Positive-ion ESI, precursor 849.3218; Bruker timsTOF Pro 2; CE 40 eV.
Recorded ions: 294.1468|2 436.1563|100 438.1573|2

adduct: [2M+Na]+
neutral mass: 413.1661
precursor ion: C46H54N2NaO8S2+
fragments: 436.1563 C23H27NNaO4S+
formula: C23H27NO4S
rdbe: 11
groups: amide, sulfone, benzene ring
smiles: O1CCC(C(=O)NC2CC(C)(c3ccccc3)C2)(S(=O)(=O)c2ccccc2)CC1
name: 4-(benzenesulfonyl)-N-(3-methyl-3-phenylcyclobutyl)oxane-4-carboxamide
